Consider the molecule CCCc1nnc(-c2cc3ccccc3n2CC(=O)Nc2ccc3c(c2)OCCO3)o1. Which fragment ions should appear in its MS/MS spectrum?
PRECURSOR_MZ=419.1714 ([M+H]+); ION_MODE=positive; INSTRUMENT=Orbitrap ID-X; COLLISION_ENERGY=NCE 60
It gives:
70.0650  4%
89.0385  2% = C7H5+
97.0758  12%
116.0493  8% = C8H6N+
144.0441  100% = C9H6NO+
161.0469  3%
171.0552  32% = C10H7N2O+
172.0629  12% = C10H8N2O+
240.1129  66% = C14H14N3O+
